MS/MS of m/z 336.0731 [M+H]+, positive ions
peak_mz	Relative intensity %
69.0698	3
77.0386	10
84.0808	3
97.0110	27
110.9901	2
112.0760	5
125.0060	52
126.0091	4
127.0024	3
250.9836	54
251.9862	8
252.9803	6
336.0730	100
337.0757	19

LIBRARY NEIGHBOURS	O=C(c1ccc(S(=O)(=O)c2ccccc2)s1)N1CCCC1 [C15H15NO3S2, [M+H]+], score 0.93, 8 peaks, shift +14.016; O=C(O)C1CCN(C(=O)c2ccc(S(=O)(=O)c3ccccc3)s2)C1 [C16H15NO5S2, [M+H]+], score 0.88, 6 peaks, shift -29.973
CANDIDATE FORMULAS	C16H17NO3S2 (+2.5 ppm), C8H20Cl2N5O3P (-6.7 ppm), C9H20ClFN3O3PS (+6.8 ppm), C13H19ClNO5P (-9.3 ppm), C14H19Cl2NO4 (-9.8 ppm); 84 CHNOPSFCl formulas within 10 ppm
FORMULA	C16H17NO3S2
FRAGMENTS	250.9836 C11H7O3S2+; 125.0060 C6H5OS+; 112.0760 C6H10NO+; 97.0110 C5H5S+; 77.0386 C6H5+
SMILES	c1cccc(S(=O)(=O)c2ccc(C(=O)N3CCCCC3)s2)c1
INSTRUMENT	Bruker timsTOF Pro 2
COLLISION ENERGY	stepped 20/40/60 eV
CCS	179.8
